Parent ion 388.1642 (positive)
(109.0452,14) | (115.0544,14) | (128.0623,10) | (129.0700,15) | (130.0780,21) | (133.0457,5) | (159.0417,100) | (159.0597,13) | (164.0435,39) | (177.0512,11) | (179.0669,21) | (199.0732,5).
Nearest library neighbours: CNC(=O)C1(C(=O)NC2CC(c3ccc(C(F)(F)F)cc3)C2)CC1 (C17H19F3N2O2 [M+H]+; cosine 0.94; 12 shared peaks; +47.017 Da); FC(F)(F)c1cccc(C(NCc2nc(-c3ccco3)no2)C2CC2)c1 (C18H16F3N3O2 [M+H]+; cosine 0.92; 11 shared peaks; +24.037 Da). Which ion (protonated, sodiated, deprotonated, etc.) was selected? [M+H]+. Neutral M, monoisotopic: 387.1558. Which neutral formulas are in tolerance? C19H25F3NO2P (-1.5 ppm), C21H20F3N3O (+2.8 ppm), C12H22N9O4P (+9.5 ppm); 93 CHNOPSFCl formulas within 10 ppm. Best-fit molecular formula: C21H20F3N3O. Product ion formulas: 199.0732 C11H10F3+; 179.0669 C11H9F2+; 177.0512 C11H7F2+; 159.0597 C11H8F+; 159.0417 C8H6F3+; 129.0700 C10H9+; 109.0452 C7H6F+. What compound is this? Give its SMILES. c1(CNC(c2cccc(C(F)(F)F)c2)C2CC2)nc(Cc2ccccc2)no1. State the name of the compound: [(3-benzyl-1,2,4-oxadiazol-5-yl)methyl][(S)-cyclopropyl[3-(trifluoromethyl)phenyl]methyl]amine. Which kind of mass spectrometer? Bruker timsTOF Pro 2. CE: 60 eV. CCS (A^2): 188.6.
